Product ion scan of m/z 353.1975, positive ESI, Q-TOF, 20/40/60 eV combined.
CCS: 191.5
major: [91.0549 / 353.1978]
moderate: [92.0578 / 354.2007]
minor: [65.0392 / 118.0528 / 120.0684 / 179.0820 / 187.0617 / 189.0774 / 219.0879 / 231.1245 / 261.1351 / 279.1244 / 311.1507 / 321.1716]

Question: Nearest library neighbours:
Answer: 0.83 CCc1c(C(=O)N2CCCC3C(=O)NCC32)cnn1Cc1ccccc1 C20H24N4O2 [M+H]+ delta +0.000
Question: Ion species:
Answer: [M+H]+
Question: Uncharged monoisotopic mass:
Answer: 352.1899
Question: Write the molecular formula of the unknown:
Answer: C20H24N4O2
Question: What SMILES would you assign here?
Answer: COCCN(Cc1ccccc1)c1cc(-c2nc(C(C)C)no2)ccn1
